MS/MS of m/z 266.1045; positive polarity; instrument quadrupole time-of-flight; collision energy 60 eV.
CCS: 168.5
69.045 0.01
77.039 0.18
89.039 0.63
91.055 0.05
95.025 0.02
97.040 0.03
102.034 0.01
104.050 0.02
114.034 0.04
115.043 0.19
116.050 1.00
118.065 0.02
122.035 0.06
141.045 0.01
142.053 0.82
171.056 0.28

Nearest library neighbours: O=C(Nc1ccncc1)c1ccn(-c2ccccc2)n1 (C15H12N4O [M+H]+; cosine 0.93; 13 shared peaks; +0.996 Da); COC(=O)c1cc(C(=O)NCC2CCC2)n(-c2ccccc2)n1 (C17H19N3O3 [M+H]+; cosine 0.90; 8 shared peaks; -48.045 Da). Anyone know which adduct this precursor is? [M+H]+. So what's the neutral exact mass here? 265.0964. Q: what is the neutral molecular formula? C14H11N5O. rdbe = 12. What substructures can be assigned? amide; benzene ring; pyrazole. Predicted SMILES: c1cncc(NC(=O)c2ccn(-c3ccccc3)n2)n1. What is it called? 1-phenyl-N-(pyrazin-2-yl)-1H-pyrazole-3-carboxamide.
